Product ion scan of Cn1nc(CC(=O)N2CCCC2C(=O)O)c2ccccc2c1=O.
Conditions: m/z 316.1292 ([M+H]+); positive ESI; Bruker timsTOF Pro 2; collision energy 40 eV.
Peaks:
70.0665 = 7; 116.0503 = 4; 116.0715 = 10; 118.0656 = 2; 128.0502 = 2; 144.0452 = 7; 145.0529 = 11; 145.0764 = 11; 146.0613 = 40; 155.0613 = 29; 173.0719 = 100; 201.0663 = 9
